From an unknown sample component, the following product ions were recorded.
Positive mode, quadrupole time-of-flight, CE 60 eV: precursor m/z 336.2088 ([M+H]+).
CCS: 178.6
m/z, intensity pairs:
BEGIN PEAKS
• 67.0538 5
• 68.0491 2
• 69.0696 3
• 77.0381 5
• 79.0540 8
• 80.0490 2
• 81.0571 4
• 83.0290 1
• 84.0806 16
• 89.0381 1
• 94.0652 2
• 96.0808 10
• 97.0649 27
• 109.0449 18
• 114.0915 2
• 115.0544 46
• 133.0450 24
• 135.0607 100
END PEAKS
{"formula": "C18H26FN3O2", "smiles": "CN(C)C1(CNC(=O)NC2CCc3ccc(F)cc32)CCOCC1"}
